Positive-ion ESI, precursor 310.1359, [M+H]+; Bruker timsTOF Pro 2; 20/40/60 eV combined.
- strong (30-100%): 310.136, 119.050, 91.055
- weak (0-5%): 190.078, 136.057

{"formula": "C18H16FN3O", "groups": "amide; benzene ring; pyrazole; aryl fluoride", "smiles": "Cc1ccccc1C(=O)Nc1cnn(-c2ccccc2F)c1C"}
